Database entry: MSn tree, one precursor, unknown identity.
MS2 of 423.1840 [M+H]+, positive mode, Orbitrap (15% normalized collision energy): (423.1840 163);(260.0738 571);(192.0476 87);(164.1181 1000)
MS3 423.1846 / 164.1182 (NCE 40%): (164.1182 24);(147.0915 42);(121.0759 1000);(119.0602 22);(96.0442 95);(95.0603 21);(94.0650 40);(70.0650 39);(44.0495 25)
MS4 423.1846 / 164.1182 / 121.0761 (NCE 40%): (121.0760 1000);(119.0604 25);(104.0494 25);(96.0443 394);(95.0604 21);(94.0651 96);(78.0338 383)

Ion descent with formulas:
C23H27N4O2S+, minus C14H13NO2S gives C9H14N3+, minus C2H5N gives C7H9N2+
- Write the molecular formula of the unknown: C23H26N4O2S
- SMILES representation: C1CCc2c(sc(NC(=O)c3ccco3)c2CN2CCN(c3ccccn3)CC2)C1
